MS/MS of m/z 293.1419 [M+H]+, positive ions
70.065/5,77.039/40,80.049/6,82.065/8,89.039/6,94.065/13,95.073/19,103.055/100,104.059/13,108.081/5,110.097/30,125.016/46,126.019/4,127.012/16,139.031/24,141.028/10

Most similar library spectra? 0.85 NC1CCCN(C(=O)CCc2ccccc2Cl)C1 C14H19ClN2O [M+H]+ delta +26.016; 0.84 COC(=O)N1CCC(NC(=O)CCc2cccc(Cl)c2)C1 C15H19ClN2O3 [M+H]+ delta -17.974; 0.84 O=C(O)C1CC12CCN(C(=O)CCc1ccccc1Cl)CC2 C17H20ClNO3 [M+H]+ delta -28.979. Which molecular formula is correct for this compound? C16H21ClN2O. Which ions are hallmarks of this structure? 125.016 = chlorobenzyl; 77.039 = phenyl; 70.065 = pyrrolinium (proline/pyrrolidine immonium). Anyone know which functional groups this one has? amide, tertiary amine, benzene ring, pyrrolidine, aryl chloride. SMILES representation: O=C(CCc1ccccc1Cl)NC1CCN(C2CC2)C1. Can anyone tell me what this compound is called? 3-(2-chlorophenyl)-N-(1-cyclopropylpyrrolidin-3-yl)propanamide. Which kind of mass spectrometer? Bruker timsTOF Pro 2. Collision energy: 60 eV. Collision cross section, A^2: 164.4.
